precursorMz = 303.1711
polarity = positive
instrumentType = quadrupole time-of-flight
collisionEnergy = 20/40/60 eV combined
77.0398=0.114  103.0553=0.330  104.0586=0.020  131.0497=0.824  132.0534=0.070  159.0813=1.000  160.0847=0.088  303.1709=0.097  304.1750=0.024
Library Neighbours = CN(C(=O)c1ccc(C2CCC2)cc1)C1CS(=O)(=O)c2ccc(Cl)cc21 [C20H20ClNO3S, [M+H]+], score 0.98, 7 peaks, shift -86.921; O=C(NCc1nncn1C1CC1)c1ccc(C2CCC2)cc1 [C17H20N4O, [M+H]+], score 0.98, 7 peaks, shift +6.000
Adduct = [M+H]+
Neutral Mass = 302.1630
Formula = C17H22N2O3
Fragments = 159.0813 C11H11O+, 131.0497 C9H7O+, 103.0553 C8H7+, 77.0398 C6H5+
Smiles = CNC(=O)C1CN(C(=O)c2ccc(C3CCC3)cc2)CCO1
